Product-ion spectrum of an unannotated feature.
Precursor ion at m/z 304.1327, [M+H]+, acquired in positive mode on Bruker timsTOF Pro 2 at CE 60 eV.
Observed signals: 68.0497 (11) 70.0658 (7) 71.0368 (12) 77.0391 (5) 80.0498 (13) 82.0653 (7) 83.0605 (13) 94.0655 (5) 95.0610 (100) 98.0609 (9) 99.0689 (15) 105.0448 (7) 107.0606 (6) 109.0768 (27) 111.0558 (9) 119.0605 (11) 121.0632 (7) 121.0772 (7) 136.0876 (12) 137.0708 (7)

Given [M+H]+, one obtains M = 304.1327 - 1.0073 = 303.1254 Da.
Elemental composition C12H21N3O4S (+0.5 ppm, RDBE 4), picked from 40 formulas within 10 ppm.
Candidate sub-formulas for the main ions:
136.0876 C7H10N3+, loss of C5H12O4S
119.0605 C7H7N2+, loss of C5H15NO4S
109.0768 C6H9N2+, loss of C6H13NO4S
99.0689 C5H9NO+, loss of C7H13N2O3S
98.0609 C5H8NO+, loss of C7H14N2O3S
95.0610 C5H7N2+, loss of C7H15NO4S
83.0605 C4H7N2+, loss of C8H15NO4S
80.0498 C5H6N+, loss of C7H16N2O4S
68.0497 C4H6N+, loss of C8H16N2O4S
Substructure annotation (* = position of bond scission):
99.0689 *NC1CCCOC1*
98.0609 *NC1CCCOC1*
95.0610 *C(*)c1cnn(C)c1
83.0605 *c1cnn(C)c1
Here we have 2-methoxy-N-[(2R,3S)-2-(1-methyl-1H-pyrazol-4-yl)oxan-3-yl]ethane-1-sulfonamide, C12H21N3O4S, whose SMILES is COCCS(=O)(=O)NC1CCCOC1c1cnn(C)c1.
